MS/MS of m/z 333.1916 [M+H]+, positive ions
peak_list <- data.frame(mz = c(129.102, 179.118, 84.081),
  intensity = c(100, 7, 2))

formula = C17H24N4O3
fragments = 179.118 C10H15N2O+, 129.102 C6H13N2O+
rdbe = 8
name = N,N-dimethyl-4-({[(2-oxoazepan-3-yl)carbamoyl]amino}methyl)benzamide
smiles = CN(C)C(=O)c1ccc(CNC(=O)NC2CCCCNC2=O)cc1
instrument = Orbitrap ID-X
collision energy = 15% (normalized)
